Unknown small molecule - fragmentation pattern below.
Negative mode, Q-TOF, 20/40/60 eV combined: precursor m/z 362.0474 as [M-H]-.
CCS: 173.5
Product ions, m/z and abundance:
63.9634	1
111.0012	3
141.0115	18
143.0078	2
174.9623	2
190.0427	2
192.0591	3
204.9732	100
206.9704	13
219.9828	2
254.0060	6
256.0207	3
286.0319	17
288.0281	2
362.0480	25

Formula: C14H18ClNO6S
Smiles: COCC1(C(=O)O)CCCN1S(=O)(=O)c1ccc(Cl)cc1OC
